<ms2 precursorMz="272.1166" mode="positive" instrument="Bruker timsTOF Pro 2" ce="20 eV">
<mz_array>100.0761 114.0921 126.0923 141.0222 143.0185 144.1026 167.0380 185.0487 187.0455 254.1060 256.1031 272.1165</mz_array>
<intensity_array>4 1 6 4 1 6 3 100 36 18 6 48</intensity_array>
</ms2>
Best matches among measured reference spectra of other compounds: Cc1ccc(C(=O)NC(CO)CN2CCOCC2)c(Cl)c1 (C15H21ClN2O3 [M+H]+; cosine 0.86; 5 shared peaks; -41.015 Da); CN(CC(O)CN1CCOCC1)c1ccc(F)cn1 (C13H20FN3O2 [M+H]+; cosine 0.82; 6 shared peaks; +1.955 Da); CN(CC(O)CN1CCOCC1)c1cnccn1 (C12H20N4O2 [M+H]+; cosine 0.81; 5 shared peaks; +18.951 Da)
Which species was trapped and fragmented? [M+H]+
Formula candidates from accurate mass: C9H21NO6S (+1.3 ppm), C12H18ClN3O2 (+2.1 ppm), C8H16F3N5S (+5.4 ppm), C7H18FN5O3S (-7.8 ppm), C13H13N5O2 (+8.8 ppm); 20 CHNOPSFCl formulas within 10 ppm
Formula: C12H18ClN3O2
Assigned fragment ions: 254.1060 C12H17ClN3O+; 185.0487 C8H10ClN2O+; 144.1026 C7H14NO2+; 141.0222 C6H6ClN2+; 126.0923 C7H12NO+; 100.0761 C5H10NO+
Substructure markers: 100.0761 = methylene-morpholinium
Write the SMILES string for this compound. OC(CNc1ccc(Cl)cn1)CN1CCOCC1
